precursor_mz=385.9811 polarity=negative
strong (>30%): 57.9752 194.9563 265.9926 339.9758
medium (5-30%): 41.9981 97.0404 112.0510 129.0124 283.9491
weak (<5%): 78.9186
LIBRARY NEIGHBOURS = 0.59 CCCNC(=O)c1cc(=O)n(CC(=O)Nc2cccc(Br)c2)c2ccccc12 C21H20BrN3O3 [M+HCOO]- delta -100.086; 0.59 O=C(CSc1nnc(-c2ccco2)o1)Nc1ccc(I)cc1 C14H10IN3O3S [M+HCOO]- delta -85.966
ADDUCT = [M+HCOO]-
FORMULA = C12H12BrN3O2S
GROUPS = amide; thioether; benzene ring; aryl bromide
NAME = N-(3-bromophenyl)-2-[(5-ethyl-1,3,4-oxadiazol-2-yl)sulfanyl]acetamide
SMILES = CCc1nnc(SCC(=O)Nc2cccc(Br)c2)o1
INSTRUMENT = Orbitrap ID-X
COLLISION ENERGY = merged NCE 15/20/60
